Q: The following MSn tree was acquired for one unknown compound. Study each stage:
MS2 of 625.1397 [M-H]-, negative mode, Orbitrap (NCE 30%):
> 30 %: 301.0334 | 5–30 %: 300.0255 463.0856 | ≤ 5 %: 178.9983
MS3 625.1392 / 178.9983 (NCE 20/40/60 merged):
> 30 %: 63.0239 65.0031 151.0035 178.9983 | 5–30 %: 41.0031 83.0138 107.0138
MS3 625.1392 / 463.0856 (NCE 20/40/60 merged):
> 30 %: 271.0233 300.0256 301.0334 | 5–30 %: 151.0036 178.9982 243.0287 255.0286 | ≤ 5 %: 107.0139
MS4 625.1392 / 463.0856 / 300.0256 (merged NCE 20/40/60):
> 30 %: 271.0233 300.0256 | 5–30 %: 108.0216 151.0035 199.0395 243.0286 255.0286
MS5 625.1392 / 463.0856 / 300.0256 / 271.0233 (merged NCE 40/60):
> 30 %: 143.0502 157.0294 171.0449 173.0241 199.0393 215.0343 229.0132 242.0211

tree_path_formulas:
C27H29O17-, minus C6H10O5 gives C21H19O12-, minus C6H11O5 gives C15H8O7-, minus CHO gives C14H7O6-
Assigned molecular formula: C27H30O17
Molecular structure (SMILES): O=c1c(OC2OC(CO)C(O)C(O)C2O)c(-c2ccc(OC3OC(CO)C(O)C(O)C3O)c(O)c2)oc2cc(O)cc(O)c12
Which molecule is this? Quercetin 3,4'-diglucoside
